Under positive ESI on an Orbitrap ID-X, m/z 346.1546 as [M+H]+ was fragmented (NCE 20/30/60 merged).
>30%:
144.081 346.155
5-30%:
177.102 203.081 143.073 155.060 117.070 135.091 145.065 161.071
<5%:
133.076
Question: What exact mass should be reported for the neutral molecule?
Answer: 345.1477
Question: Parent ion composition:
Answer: C21H20N3O2+
Question: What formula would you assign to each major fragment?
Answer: 203.081 C11H11N2O2+; 177.102 C10H13N2O+; 144.081 C10H10N+
Question: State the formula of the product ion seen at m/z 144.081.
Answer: C10H10N+
Question: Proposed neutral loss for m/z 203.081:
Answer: C10H9N
Question: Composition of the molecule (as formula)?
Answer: C21H19N3O2
Question: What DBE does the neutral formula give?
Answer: 14
Question: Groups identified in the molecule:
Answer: amide, urea, benzene ring
Question: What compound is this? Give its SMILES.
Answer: CC(=O)N1CCc2cc(NC(=O)Nc3cccc4ccccc34)ccc21
